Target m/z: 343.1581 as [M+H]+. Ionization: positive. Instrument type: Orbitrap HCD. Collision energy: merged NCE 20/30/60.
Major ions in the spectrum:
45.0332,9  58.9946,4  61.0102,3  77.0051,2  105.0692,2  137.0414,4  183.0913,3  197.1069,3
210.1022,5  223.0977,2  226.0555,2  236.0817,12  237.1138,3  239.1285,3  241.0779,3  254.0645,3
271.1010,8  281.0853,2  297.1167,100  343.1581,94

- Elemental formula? C18H22N4OS
- Annotated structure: CCOCCSc1nnc(C)c2cnn(-c3ccc(C)c(C)c3)c12
